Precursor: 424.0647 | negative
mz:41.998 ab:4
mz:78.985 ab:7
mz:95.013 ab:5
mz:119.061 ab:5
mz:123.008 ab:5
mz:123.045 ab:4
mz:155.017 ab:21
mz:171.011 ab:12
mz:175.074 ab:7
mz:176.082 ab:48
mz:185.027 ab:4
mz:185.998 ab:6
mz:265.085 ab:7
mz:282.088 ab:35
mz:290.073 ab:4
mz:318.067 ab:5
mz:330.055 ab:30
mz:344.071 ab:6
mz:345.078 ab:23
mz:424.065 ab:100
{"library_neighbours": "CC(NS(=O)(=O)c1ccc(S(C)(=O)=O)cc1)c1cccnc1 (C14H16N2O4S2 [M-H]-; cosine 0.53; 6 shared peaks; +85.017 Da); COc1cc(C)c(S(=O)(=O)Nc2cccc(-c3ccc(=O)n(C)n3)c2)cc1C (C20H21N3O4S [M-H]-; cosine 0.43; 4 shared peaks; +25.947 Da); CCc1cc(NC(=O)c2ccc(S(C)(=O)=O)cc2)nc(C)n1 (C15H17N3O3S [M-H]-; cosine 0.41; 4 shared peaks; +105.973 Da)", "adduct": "[M-H]-", "formula": "C17H19N3O6S2", "fragments": "345.078 C16H15N3O4S-; 344.071 C16H14N3O4S-; 330.055 C15H12N3O4S-; 176.082 C9H10N3O-; 175.074 C9H9N3O-; 171.011 C7H7O3S-; 155.017 C7H7O2S-; 78.985 CH3O2S-", "smiles": "S(C)(=O)(=O)c1ccc(OC)c(S(=O)(=O)Nc2ccc3c(c2)CN(C)C(=O)N3)c1", "instrument": "Orbitrap ID-X", "collision_energy": "stepped or merged NCE 20/45/60"}
